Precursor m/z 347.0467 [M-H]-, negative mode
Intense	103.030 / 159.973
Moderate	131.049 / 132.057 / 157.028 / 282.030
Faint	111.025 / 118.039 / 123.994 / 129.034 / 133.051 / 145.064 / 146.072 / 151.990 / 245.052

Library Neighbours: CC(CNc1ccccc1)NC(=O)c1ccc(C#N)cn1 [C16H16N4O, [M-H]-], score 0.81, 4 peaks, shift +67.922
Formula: C16H14Cl2N4O
Fragments: 103.030 C6H3N2-
Smiles: c1cc(Cl)c(NC(=O)CN(CC)c2ccc(C#N)nc2)c(Cl)c1
Instrument: Bruker timsTOF Pro 2
Collision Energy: 40 eV
Ccs: 177.1
